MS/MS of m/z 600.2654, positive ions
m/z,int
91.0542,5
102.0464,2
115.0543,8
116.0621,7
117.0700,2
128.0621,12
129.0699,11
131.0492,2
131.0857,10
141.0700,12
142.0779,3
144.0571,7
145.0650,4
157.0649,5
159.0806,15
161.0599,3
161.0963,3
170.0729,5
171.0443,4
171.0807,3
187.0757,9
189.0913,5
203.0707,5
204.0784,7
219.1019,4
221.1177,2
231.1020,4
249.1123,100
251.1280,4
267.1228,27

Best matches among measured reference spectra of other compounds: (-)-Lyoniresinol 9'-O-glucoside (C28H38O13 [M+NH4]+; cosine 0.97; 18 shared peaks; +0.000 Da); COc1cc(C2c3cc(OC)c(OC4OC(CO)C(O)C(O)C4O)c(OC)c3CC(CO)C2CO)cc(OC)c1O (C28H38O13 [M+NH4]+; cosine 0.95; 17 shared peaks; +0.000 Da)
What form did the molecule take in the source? [M+NH4]+
Composition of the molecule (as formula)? C28H38O13
Fragment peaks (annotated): 267.1228 C14H19O5+, 249.1123 C14H17O4+, 204.0784 C12H12O3+, 187.0757 C12H11O2+, 159.0806 C11H11O+, 144.0571 C10H8O+, 116.0621 C9H8+, 115.0543 C9H7+
Give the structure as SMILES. COc1cc(C2c3c(cc(OC)c(O)c3OC)CC(COC3OC(CO)C(O)C(O)C3O)C2CO)cc(OC)c1O
MS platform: Orbitrap ID-X, MSn scans merged into one pseudo-MS2
CE: NCE 15/20/40/60 merged
